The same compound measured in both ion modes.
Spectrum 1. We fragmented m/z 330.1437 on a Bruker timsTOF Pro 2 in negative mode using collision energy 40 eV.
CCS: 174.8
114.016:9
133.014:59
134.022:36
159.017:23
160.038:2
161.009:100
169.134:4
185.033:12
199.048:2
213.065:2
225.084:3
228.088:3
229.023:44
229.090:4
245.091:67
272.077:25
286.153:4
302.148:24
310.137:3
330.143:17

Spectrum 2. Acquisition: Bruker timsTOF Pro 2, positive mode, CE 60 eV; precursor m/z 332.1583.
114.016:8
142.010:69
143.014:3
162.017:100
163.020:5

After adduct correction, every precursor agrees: 331.1510 from 330.1437 as [M-H]-, 331.1510 from 332.1583 as [M+H]+.
formula: C15H20F3N3O2
fragments: from the [M-H]- precursor, 245.091 C11H12F3N2O-, 229.023 C9H4F3N2O2-, 161.009 C6H2F3NO-, 134.022 C5H3F3N-, 133.014 C5H2F3N-
name: 3-(2-methylpropyl)-4-[5-(trifluoromethyl)-1H-pyrrole-3-carbonyl]-1,4-diazepan-2-one
smiles: CC(C)CC1C(=O)NCCCN1C(=O)c1c[nH]c(C(F)(F)F)c1
